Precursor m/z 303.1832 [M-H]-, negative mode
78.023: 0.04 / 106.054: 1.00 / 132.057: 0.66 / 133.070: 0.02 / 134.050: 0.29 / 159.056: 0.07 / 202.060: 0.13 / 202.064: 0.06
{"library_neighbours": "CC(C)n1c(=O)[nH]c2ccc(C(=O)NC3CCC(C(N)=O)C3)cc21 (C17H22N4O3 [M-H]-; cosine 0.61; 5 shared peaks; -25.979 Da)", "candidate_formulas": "C16H24N4O2 (+1.8 ppm), C13H25FN4O3 (-1.9 ppm), C14H29N2O3P (-3.6 ppm), C15H29ClN2O2 (-4.2 ppm), C13H28N4O2S (-9.3 ppm); 12 CHNOPSFCl formulas within 10 ppm", "formula": "C16H24N4O2", "smiles": "CC(C)CC1C(=O)NCCCN1C(=O)c1c[nH]c(C2CC2)n1", "name": "4-(2-cyclopropyl-1H-imidazole-4-carbonyl)-3-(2-methylpropyl)-1,4-diazepan-2-one", "instrument": "Bruker timsTOF Pro 2", "collision_energy": "60 eV", "ccs": "177.0"}
